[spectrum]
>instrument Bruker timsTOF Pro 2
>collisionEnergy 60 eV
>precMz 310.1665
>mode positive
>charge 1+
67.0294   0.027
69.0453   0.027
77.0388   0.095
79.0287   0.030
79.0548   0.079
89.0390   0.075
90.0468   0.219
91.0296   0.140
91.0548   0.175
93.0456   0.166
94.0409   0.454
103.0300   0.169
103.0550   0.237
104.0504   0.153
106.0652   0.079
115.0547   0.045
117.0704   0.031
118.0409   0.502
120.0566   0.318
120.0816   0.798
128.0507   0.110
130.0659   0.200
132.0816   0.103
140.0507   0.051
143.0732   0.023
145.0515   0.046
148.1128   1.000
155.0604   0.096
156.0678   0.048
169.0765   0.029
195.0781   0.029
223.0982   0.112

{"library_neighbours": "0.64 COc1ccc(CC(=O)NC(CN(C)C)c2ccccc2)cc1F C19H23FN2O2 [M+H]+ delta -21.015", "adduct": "[M+H]+", "formula": "C17H19N5O", "fragments": "148.1128 C10H14N+, 120.0816 C8H10N+, 120.0566 C6H6N3+, 118.0409 C6H4N3+, 103.0550 C8H7+", "smiles": "CCN(C)C(C(=O)Nc1ccnc2ccnn12)c1ccccc1"}
